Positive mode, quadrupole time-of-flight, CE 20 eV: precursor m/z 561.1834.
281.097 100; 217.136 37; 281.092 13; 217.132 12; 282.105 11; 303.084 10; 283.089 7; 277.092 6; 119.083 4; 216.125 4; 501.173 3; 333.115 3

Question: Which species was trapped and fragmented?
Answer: [2M+H]+
Question: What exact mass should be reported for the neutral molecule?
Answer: 280.0882
Question: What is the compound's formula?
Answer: C13H16N2O3S
Question: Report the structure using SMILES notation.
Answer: Cc1ccc(C)c(CS(=O)(=O)Cc2nnc(C)o2)c1
